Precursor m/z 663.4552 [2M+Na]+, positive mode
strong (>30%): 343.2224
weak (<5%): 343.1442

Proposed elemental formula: C16H28N6O. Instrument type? Bruker timsTOF Pro 2. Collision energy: 40 eV. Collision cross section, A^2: 251.7.
